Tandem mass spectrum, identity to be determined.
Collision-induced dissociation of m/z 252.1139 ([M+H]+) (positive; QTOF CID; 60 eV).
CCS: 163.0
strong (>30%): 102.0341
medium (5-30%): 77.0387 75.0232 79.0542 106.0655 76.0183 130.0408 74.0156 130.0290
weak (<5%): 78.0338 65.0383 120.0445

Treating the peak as [M+H]+ leaves a neutral of 252.1139 - 1.0073 = 251.1066 Da.
Considering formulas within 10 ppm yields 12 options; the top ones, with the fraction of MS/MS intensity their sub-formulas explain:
C12H14FN3O2 -1.5 ppm, 100%
C15H13N3O +3.0 ppm, 100%
C13H18NO2P -3.6 ppm, 100%
C14H18ClNO -4.3 ppm, 97%
C8H10FN9 +9.2 ppm, 100%
Candidates C15H13N3O and C8H10FN9 explain the spectrum equally; C15H13N3O is correct (+3.0 ppm, RDBE 11).
Reading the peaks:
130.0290 C8H4NO+, loss of C7H10N2
106.0655 C7H8N+, loss of C8H6N2O
102.0341 C7H4N+, loss of C8H10N2O
79.0542 C6H7+, loss of C9H7N3O
78.0338 C5H4N+, loss of C10H10N2O
77.0387 C6H5+, loss of C9H9N3O; phenyl
76.0183 C5H2N+, loss of C10H12N2O
75.0232 C6H3+, loss of C9H11N3O
74.0156 C6H2+, loss of C9H12N3O
Which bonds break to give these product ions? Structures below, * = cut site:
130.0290 *C(=O)c1cccc(C#N)c1
106.0655 *Cc1ncccc1C
102.0341 *c1cccc(C#N)c1
79.0542 *c1cccc(*)c1
Spectrum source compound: C(NC(=O)c1cccc(C#N)c1)c1ncccc1C, C15H13N3O.
